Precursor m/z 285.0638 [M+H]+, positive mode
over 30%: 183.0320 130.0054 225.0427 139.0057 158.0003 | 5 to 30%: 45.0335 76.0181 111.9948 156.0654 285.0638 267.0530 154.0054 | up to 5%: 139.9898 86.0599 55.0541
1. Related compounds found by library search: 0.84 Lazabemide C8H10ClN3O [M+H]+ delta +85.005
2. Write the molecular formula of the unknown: C12H13ClN2O4
3. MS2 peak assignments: 225.0427 C10H10ClN2O2+, 183.0320 C8H8ClN2O+, 139.0057 C6H4ClN2+
4. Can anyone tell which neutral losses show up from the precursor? C2H4O2 (acetic acid) to 225.0427
5. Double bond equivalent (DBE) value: 7
6. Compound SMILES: O=C(O)CC1COCCN1C(=O)c1ccc(Cl)cn1
7. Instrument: Orbitrap ID-X, MSn scans merged into one pseudo-MS2
8. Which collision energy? NCE 20/30/40/60 merged
